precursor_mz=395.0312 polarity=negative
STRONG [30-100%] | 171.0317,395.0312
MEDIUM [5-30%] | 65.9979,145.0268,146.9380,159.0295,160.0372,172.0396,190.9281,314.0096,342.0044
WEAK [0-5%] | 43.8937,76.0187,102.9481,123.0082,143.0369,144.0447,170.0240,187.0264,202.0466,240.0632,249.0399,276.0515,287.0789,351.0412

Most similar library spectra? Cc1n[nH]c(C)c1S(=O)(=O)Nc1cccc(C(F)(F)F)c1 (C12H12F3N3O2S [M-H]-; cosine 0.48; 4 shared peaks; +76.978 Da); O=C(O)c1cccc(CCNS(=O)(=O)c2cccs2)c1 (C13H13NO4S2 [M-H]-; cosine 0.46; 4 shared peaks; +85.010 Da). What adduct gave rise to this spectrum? [M-H]-. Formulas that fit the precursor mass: C10H19F2N2O6PS2 (-1.4 ppm), C17H11F3N2O4S (-1.7 ppm), C12H20ClF2O6PS (+2.5 ppm), C14H6FN10O2P (-3.0 ppm), C15H5FN8O5 (+4.5 ppm); 118 CHNOPSFCl formulas within 5 ppm. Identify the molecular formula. C17H11F3N2O4S. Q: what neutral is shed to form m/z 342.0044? FH4NO. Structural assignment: c1noc2c1COc1ccc(S(=O)(=O)Nc3cccc(C(F)(F)F)c3)cc1-2. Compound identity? N-[3-(trifluoromethyl)phenyl]-4H-chromeno[3,4-d][1,2]oxazole-8-sulfonamide. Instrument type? Orbitrap ID-X. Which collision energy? stepped or merged NCE 20/45/60.
